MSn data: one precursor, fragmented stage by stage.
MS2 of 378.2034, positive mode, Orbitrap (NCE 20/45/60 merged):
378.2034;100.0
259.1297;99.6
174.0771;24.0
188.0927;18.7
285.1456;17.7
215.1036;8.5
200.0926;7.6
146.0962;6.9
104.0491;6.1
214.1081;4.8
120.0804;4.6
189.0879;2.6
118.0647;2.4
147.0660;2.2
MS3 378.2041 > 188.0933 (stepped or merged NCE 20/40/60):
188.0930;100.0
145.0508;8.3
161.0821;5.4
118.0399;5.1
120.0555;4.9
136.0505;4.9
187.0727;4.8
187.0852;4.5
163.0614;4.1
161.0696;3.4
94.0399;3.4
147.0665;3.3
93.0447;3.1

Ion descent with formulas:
C20H24N7O+ -(C11H14N2O)-> C9H10N5+
ADDUCT: [M+H]+
FORMULA: C20H23N7O
SMILES: c1ccc(N2CCN(c3nc(N4CCOCC4)c4nccnc4n3)CC2)cc1
